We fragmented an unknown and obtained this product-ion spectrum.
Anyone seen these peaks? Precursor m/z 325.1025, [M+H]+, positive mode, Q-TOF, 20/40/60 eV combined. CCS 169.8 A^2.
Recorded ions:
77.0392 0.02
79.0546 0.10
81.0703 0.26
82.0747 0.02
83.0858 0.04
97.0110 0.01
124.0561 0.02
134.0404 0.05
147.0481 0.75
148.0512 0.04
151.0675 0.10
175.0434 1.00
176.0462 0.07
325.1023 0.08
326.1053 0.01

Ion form [M+H]+; neutral M computed as 325.1025 - 1.0073 = 324.0952.
Elemental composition C15H17FN2O3S (+2.6 ppm, RDBE 8), picked from 77 formulas within 10 ppm.
Subformula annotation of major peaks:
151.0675 C8H8FN2+, loss of C7H10O3S
147.0481 C6H11O2S+, loss of C9H7FN2O
83.0858 C6H11+, loss of C9H7FN2O3S
81.0703 C6H9+, loss of C9H9FN2O3S
Candidate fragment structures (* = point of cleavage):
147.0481 *CC1CCCS(=O)(=O)C1
Compound: 3-{[3-(5-fluoro-2-methylphenyl)-1,2,4-oxadiazol-5-yl]methyl}-1lambda6-thiane-1,1-dione. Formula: C15H17FN2O3S. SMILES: Cc1ccc(F)cc1-c1noc(CC2CCCS(=O)(=O)C2)n1.
